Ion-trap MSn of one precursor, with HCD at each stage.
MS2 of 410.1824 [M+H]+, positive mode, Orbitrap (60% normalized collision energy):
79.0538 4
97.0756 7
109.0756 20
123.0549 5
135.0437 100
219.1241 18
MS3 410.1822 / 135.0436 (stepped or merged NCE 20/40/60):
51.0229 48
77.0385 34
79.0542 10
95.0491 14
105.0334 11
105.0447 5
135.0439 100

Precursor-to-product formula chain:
C21H24N5O4+, minus C13H17N5O2 gives C8H7O2+
From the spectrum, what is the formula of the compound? C21H23N5O4. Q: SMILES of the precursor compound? Cc1cc(C)n(-c2nc(C)c(C)c(=O)n2CC(=O)NCc2ccc3c(c2)OCO3)n1.
